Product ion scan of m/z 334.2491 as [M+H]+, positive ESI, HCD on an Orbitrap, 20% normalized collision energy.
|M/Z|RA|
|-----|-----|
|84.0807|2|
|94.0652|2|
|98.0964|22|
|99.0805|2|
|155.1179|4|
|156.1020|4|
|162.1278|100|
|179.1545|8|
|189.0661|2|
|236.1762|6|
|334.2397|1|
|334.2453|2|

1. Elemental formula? C19H31N3O2
2. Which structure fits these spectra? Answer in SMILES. Cn1cccc1C1CCCCCN1C(=O)CNC(=O)CC(C)(C)C
